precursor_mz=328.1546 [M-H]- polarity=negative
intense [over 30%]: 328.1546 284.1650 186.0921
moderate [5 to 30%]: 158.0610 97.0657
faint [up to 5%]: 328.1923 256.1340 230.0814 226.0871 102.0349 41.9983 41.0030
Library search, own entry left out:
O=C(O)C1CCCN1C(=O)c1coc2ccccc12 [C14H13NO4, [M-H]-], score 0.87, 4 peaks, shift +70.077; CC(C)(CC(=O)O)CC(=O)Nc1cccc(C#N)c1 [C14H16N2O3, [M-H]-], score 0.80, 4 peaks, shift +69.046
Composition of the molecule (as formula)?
C19H23NO4
SMILES:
CC(C)(CC(=O)O)CC(=O)Nc1ccc2oc3c(c2c1)CCCC3
Instrument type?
Orbitrap ID-X, MSn scans merged into one pseudo-MS2
Energy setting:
NCE 20/40/45/60 merged
